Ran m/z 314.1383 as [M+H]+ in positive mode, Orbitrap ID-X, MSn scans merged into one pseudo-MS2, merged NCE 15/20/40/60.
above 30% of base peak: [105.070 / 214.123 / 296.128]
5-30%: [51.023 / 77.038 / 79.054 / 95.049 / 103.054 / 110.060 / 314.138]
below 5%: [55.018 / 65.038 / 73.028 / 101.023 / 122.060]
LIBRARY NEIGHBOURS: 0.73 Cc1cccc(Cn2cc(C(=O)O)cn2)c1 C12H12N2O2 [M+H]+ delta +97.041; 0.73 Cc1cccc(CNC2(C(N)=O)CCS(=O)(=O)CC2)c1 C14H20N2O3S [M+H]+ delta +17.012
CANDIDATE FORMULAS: C8H17F2N7O4 (0.0 ppm), C16H21F2NOS (-0.5 ppm), C18H19NO4 (-1.2 ppm), C15H20FNO5 (-4.9 ppm); 21 CHNOPSFCl formulas within 5 ppm
FORMULA: C18H19NO4
PRECURSOR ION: C18H20NO4+
FRAGMENTS: 296.128 C18H18NO3+; 214.123 C14H16NO+; 105.070 C8H9+
NEUTRAL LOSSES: H2O (water) to 296.128
GROUPS: carboxylic acid, amide, benzene ring
SMILES: C(CC(=O)Nc1cccc(OCCc2ccccc2)c1)C(=O)O
